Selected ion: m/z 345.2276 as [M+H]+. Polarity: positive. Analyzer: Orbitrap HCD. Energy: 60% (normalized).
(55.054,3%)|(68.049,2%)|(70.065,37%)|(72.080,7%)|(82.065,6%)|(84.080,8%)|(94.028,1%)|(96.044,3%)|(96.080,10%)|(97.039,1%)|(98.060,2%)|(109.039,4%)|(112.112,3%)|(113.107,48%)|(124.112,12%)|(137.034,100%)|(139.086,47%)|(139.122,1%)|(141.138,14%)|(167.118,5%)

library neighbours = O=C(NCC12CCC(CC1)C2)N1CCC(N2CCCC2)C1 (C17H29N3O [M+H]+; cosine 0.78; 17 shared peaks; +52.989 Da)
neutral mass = 344.2212
formula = C19H28N4O2
smiles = O=C(Nc1ccc(OC2CCCC2)nc1)N1CCC(N2CCCC2)C1
